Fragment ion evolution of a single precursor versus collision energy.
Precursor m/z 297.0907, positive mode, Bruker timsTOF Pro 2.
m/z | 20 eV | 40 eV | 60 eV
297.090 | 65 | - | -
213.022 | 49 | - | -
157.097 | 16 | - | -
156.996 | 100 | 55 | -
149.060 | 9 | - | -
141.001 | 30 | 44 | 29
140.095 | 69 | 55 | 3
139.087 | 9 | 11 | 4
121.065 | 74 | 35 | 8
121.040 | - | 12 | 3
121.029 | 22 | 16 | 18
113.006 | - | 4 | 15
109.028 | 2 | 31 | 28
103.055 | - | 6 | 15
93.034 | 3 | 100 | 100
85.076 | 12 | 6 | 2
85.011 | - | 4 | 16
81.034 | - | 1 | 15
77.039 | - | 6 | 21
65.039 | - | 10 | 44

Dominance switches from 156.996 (C6H5O3S+) to 93.034 (C6H5O+) across the collision energy range.
Adduct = [M+H]+
Fragments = 156.996 C6H5O3S+, 141.001 C6H5O2S+, 140.095 C7H12N2O+, 139.087 C7H11N2O+, 121.040 C6H5N2O+, 113.006 C5H5OS+, 93.034 C6H5O+, 85.076 C4H9N2+
Formula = C13H16N2O4S
Smiles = CC(C)c1noc(C(C)S(=O)(=O)c2ccc(O)cc2)n1
